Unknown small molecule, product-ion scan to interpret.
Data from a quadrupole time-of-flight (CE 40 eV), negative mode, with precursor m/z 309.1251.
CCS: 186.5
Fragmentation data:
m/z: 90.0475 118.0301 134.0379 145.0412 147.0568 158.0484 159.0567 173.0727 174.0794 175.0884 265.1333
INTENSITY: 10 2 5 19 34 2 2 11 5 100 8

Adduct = [M-H]-
Formula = C18H18N2O3
Groups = carboxylic acid; aniline nitrogen; benzene ring
Smiles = O=C(O)c1ccc(CN2CCN3CCOc4cccc2c43)cc1
